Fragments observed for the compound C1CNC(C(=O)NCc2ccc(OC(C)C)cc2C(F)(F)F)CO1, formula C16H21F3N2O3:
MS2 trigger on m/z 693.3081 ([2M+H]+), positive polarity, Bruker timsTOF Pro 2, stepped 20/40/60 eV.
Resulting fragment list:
86.060, 19.5
175.037, 73.6
217.084, 38.4
347.158, 100.0
